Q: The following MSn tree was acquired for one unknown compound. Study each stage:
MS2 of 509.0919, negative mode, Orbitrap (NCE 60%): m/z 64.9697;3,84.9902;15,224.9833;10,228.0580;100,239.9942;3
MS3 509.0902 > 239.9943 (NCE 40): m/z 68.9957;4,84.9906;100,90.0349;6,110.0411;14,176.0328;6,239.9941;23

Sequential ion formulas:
C24H21ClF3N2O3S- -(C17H16ClN)-> C7H5F3NO3S-
ADDUCT	[M-H]-
FORMULA	C24H22ClF3N2O3S
SMILES	O=S(=O)(NCCCN1c2ccccc2CCc2ccc(Cl)cc21)c1ccc(OC(F)(F)F)cc1
NAME	RTC-5
